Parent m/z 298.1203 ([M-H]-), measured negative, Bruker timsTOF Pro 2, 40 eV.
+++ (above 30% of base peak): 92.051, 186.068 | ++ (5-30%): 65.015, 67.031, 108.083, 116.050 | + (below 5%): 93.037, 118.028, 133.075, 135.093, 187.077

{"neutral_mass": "299.1270", "formula": "C16H17N3O3", "groups": "carboxylic acid; amide; benzene ring; pyrazole", "smiles": "O=C(O)c1cccc(NC(=O)c2ccn(C3CCCC3)n2)c1"}
